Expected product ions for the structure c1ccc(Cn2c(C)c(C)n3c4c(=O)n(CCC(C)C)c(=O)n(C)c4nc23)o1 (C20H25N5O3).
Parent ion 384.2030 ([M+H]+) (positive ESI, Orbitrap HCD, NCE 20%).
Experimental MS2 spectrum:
m/e:
81.033, 119.049, 151.086, 302.161, 314.124, 316.176, 384.202
Relative intensity:
49, 5, 4, 10, 7, 2, 100
